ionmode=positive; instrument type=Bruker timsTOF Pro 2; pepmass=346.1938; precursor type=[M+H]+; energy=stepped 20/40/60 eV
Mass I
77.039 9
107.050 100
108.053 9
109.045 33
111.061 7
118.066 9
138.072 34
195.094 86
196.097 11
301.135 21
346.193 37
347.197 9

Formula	C19H24FN3O2
Smiles	Fc1cc(CNC(=O)N(C)Cc2ccc(O)cc2)ccc1CN(C)C
